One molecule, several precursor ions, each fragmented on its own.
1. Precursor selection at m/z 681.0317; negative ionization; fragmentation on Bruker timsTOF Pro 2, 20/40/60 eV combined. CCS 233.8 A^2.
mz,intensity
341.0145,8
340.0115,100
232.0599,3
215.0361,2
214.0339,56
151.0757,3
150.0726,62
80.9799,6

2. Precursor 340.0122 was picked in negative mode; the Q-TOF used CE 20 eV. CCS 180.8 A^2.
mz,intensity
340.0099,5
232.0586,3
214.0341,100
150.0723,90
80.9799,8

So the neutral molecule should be 341.0195 from 681.0317 as [2M-H]-, 341.0195 from 340.0122 as [M-H]-.
Candidate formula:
C14H12FNO4S2
What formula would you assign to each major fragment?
from the [2M-H]- precursor, 340.0115 C14H11FNO4S2-, 214.0339 C9H9FNO2S-, 150.0726 C9H9FN-, 80.9799 C4HS-
Structure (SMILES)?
c12cc(F)ccc1CCCN2S(=O)(=O)c1cc(C(=O)O)cs1
